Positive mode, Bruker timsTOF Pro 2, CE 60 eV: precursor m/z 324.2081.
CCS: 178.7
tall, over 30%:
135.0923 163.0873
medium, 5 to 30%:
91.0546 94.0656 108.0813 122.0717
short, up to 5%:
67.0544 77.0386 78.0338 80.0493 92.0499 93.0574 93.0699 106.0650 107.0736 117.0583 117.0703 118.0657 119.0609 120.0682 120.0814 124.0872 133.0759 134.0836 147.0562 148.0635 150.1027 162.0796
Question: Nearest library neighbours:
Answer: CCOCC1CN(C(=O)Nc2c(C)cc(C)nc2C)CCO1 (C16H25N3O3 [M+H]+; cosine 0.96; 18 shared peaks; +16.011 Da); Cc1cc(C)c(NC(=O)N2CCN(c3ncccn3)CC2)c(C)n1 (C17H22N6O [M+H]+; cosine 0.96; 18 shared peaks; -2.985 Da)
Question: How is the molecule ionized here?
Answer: [M+H]+
Question: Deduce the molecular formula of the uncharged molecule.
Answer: C20H25N3O
Question: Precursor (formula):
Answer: C20H26N3O+
Question: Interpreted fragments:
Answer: 163.0873 C9H11N2O+, 135.0923 C8H11N2+, 94.0656 C6H8N+
Question: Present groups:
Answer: urea; benzene ring; pyridine; pyrrolidine
Question: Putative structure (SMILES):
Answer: Cc1cc(C)c(NC(=O)N2CCCC2Cc2ccccc2)c(C)n1
